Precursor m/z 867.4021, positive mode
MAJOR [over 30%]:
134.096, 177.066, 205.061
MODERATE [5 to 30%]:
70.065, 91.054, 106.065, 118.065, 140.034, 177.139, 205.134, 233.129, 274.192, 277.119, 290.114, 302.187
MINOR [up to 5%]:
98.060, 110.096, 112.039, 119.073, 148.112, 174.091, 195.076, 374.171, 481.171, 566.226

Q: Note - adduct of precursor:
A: [M+H]+
Q: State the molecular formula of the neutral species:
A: C45H54N8O10
Q: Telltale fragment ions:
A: 91.054 = benzyl/tropylium, 70.065 = pyrrolinium (proline/pyrrolidine immonium)
Q: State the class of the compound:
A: Peptidomimetics / Depsipeptides
Q: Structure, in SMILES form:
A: CCC1NC(=O)C(NC(=O)c2ncccc2O)C(C)OC(=O)C(c2ccccc2)NC(=O)C2CC(=O)CCN2C(=O)C(Cc2ccc(N(C)C)cc2)N(C)C(=O)C2CCCN2C1=O
Q: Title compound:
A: Pristinamycin IA
Q: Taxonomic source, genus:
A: Streptomyces
Q: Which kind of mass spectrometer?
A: Orbitrap ID-X
Q: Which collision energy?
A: NCE 20/30/60 merged
